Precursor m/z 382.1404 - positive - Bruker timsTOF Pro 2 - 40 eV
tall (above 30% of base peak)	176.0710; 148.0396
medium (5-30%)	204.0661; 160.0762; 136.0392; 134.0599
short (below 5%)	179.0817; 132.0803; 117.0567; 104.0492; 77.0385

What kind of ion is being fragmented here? [M+H]+. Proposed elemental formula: C20H19N3O5. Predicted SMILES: NC(=O)C1CN(C(=O)CCCn2c(=O)oc3ccccc32)c2ccccc2O1. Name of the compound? 4-[4-(2-oxo-2,3-dihydro-1,3-benzoxazol-3-yl)butanoyl]-3,4-dihydro-2H-1,4-benzoxazine-2-carboxamide.
